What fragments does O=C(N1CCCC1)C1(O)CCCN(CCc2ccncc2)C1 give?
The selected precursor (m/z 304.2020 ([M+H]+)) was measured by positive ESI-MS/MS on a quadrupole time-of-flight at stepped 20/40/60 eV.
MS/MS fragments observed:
| m/z | rel. int. |
|---|---|
| 211.146 | 100 |
| 112.076 | 26 |
| 106.066 | 8 |
| 304.203 | 7 |
| 193.134 | 5 |
| 205.134 | 4 |
| 98.061 | 3 |
| 114.092 | 3 |
